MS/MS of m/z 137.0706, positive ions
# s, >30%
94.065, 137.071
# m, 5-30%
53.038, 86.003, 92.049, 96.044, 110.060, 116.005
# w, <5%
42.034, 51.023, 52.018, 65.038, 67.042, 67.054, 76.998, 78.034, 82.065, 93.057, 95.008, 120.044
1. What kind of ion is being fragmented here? [M+H]+
2. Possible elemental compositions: C7H8N2O (-2.5 ppm)
3. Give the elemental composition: C7H8N2O
4. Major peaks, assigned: 94.065 C6H8N+, 93.057 C6H7N+, 92.049 C6H6N+, 86.003 C6N+, 78.034 C5H4N+
5. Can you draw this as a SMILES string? Cc1ccc(C(N)=O)cn1
6. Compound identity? 6-Methylnicotinamide
7. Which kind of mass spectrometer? Orbitrap ID-X, MSn scans merged into one pseudo-MS2
8. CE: stepped or merged NCE 20/40/45/60
